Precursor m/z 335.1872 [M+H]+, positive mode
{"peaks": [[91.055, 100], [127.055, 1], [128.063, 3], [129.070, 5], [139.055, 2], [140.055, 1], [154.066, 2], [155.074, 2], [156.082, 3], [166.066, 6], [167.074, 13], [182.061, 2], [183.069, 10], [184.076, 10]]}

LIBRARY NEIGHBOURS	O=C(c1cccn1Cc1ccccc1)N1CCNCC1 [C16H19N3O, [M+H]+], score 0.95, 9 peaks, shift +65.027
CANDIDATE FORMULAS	C20H22N4O (+1.7 ppm), C17H23FN4O2 (-1.7 ppm), C13H19FN10 (+6.3 ppm), C17H26N4OS (-8.4 ppm); 33 CHNOPSFCl formulas within 10 ppm
FORMULA	C20H22N4O
FRAGMENTS	184.076 C12H10NO+; 183.069 C10H7N4+; 167.074 C12H9N+; 166.066 C12H8N+; 91.055 C7H7+
SMILES	O=C(c1cccn1Cc1ccccc1)N1CCCC(n2cccn2)C1
INSTRUMENT	Bruker timsTOF Pro 2
COLLISION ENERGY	60 eV
CCS	169.4
